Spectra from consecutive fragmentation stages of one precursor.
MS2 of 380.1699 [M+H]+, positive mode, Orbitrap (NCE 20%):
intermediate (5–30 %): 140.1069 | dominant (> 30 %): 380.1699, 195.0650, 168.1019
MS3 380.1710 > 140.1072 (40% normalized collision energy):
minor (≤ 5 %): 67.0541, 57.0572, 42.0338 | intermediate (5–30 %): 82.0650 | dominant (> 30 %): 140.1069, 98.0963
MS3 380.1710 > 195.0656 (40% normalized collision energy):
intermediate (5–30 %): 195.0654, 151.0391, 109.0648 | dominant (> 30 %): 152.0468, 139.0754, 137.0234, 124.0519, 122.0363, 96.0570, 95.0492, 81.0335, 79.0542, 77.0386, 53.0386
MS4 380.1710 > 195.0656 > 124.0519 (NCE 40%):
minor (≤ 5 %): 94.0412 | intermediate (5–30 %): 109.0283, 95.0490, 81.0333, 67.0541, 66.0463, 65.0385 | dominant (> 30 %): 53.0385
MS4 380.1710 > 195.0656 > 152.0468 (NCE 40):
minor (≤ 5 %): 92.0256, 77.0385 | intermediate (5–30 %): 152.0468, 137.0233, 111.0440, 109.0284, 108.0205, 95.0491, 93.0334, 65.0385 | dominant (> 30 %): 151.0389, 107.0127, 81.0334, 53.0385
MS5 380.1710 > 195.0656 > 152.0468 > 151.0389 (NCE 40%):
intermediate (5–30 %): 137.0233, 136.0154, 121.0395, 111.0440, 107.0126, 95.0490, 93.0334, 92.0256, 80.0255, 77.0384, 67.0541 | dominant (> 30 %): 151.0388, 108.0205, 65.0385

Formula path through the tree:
C19H26NO7+ -(C11H12O6)-> C8H14NO+
C19H26NO7+ -(C9H15NO3)-> C10H11O4+ -(C3H3O2)-> C7H8O2+
C19H26NO7+ -(C9H15NO3)-> C10H11O4+ -(C2H3O)-> C8H8O3+ -(H)-> C8H7O3+
Top-ranked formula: C19H25NO7. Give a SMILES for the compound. COc1cc(C(=O)OC2(C(=O)O)CC3CCC(C2)N3C)cc(OC)c1OC.
